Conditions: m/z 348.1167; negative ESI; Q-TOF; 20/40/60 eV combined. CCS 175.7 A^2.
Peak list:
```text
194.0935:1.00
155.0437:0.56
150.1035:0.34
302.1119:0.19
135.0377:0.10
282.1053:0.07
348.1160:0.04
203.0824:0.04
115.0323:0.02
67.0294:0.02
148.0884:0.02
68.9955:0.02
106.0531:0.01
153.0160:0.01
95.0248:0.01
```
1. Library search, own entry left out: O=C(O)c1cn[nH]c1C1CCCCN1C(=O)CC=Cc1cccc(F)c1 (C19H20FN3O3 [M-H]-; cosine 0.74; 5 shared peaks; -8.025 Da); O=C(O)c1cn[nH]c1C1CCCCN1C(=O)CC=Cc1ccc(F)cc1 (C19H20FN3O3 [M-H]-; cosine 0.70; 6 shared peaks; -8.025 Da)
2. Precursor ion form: [M-H]-
3. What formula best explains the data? C17H17F2N3O3
4. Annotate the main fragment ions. 302.1119 C16H14F2N3O-; 282.1053 C16H13FN3O-; 203.0824 C11H11N2O2-; 194.0935 C9H12N3O2-; 150.1035 C8H12N3-
5. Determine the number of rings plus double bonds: 10
6. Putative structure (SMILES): c1(F)cccc(CC(=O)N2CCCCC2c2[nH]ncc2C(=O)O)c1F
